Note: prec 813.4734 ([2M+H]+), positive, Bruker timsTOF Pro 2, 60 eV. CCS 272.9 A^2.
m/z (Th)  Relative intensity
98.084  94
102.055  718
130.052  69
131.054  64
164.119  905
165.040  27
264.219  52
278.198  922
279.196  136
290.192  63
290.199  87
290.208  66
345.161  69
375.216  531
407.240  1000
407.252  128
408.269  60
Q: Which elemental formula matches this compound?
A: C19H30N6O4
Q: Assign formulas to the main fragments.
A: 407.240 C19H31N6O4+; 278.198 C14H24N5O+; 164.119 C9H14N3+
Q: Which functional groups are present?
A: amide, lactam, methoxy, tertiary amine, carbamate, piperazine, pyrazole
Q: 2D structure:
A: O=C1C(N2CCN(C(=O)CN(C)C(=O)OC)CC2)CCCN1c1cc(C)nn1C
